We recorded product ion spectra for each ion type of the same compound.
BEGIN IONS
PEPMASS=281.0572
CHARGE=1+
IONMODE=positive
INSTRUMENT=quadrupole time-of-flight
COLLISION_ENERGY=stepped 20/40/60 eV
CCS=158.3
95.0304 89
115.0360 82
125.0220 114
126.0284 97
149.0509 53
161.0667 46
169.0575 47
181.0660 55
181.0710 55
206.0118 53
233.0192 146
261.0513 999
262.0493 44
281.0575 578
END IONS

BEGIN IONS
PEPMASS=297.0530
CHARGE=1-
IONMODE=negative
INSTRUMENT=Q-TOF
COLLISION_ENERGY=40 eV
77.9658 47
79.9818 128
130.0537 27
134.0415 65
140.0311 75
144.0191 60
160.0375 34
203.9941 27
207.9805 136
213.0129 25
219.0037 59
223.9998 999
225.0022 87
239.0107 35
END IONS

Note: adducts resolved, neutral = 298.0605 from 281.0572 as [M+H-H2O]+; 298.0603 from 297.0530 as [M-H]-.
Question: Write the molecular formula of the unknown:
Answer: C10H13F3N2O3S
Question: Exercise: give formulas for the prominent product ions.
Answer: from the [M+H-H2O]+ precursor, 261.0513 C10H11F2N2O2S+; 233.0192 C8H7F2N2O2S+; 206.0118 C7H5F3N2S+
Question: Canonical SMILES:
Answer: CC(O)CNc1ccc(S(N)(=O)=O)cc1C(F)(F)F
